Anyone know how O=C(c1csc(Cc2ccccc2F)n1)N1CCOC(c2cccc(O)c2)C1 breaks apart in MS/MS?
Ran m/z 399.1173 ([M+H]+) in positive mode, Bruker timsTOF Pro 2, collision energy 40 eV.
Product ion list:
{"mz_values": [152.010, 162.092, 192.028, 219.039, 220.023, 238.034, 263.066, 264.054],
 "intensity_values": [9, 6, 7, 9, 100, 8, 10, 4],
 "ion": ["", "", "C10H7FNS+", "C11H8FN2S+", "C11H7FNOS+", "", "C13H12FN2OS+", ""]}
